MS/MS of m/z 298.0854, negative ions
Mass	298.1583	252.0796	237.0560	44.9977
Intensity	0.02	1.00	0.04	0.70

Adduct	[M+HCOO]-
Candidate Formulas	C8H13F2N3O4 (-0.9 ppm), C13H16ClNO2 (+1.0 ppm), C12H16NO3P (+1.6 ppm); 9 CHNOPSFCl formulas within 5 ppm
Formula	C13H16ClNO2
Neutral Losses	CH2O2 (formic acid from the adduct) to 252.0796
Groups	amide; methoxy; benzene ring; aryl chloride
Smiles	COc1ccc(NC(=O)C2CC2(C)C)cc1Cl
Instrument	Orbitrap ID-X
Collision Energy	15% (normalized)
